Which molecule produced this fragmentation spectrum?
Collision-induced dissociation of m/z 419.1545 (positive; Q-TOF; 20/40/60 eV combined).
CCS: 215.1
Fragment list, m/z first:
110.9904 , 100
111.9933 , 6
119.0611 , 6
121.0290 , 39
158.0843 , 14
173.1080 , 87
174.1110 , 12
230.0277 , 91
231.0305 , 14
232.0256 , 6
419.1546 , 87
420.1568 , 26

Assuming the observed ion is [M+H]+, M is 419.1545 - 1.0073 = 418.1472 Da.
Only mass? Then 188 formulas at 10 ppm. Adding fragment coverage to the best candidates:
C15H24ClFN8OS +1.4 ppm, 92%
C21H27N2O3PS -1.9 ppm, 92%
C23H22N4O2S +2.1 ppm, 92%
Coverage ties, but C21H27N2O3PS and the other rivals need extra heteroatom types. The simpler C23H22N4O2S is right (+2.1 ppm; RDBE 15).
Fragment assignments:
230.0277 C12H8NO2S+, loss of C11H15N3
173.1080 C11H13N2+, loss of C12H10N2O2S
158.0843 C10H10N2+, loss of C13H13N2O2S
119.0611 C7H7N2+, loss of C16H16N2O2S
110.9904 C5H3OS+, loss of C18H20N4O
All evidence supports C23H22N4O2S with the connectivity CC(C)C(NC(=O)c1ccc(NC(=O)c2cccs2)cc1)c1nc2ccccc2[nH]1.
